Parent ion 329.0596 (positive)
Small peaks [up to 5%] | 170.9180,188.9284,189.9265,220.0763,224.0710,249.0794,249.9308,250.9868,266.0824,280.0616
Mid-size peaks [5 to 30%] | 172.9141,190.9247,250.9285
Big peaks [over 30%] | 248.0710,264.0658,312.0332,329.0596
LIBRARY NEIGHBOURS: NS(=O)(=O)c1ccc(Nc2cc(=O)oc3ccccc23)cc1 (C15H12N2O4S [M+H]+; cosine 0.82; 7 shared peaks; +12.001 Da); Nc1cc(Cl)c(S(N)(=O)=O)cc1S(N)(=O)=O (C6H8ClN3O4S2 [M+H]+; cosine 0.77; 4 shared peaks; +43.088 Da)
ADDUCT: [M+H]+
NEUTRAL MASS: 328.0518
CANDIDATE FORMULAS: C16H10ClFN4O (-1.2 ppm), C16H12N2O4S (+1.7 ppm), C13H19ClF2OS2 (-3.3 ppm), C17H5FN6O (+4.4 ppm); 55 CHNOPSFCl formulas within 5 ppm
FORMULA: C16H12N2O4S
FRAGMENTS: 312.0332 C16H10NO4S+, 249.0794 C16H11NO2+, 248.0710 C16H10NO2+
NEUTRAL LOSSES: H3N (ammonia) to 312.0332
CLASS: Naphthalenes / Naphthoquinones
SMILES: NS(=O)(=O)c1ccc(NC2=CC(=O)c3ccccc3C2=O)cc1
INSTRUMENT: Orbitrap ID-X
COLLISION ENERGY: NCE 20
